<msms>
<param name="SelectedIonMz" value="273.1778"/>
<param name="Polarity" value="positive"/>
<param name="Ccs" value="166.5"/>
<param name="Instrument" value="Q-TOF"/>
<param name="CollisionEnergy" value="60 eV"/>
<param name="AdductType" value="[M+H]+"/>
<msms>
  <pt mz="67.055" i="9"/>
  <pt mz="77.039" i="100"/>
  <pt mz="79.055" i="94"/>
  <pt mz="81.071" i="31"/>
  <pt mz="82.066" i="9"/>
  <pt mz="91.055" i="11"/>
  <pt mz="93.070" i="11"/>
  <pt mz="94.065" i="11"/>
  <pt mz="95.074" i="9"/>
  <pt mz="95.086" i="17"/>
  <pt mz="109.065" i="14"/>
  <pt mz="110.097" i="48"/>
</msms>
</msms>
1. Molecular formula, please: C14H22F2N2O
2. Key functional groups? amide; secondary amine
3. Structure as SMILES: CC1(CNC(=O)C2NCC23CCCC3)CC(F)(F)C1
